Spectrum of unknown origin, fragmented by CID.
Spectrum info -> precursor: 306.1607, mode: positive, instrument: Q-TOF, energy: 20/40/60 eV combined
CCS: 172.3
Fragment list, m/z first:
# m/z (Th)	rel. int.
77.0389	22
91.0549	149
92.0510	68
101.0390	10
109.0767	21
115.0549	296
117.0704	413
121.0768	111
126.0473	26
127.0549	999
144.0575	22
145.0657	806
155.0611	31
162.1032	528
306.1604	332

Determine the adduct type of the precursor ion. [M+H]+
Identify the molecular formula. C19H19N3O
Identify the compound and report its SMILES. N#CCCN(Cc1ccccn1)C(=O)C1CC1c1ccccc1
What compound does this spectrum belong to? N-(2-cyanoethyl)-2-phenyl-N-[(pyridin-2-yl)methyl]cyclopropane-1-carboxamide
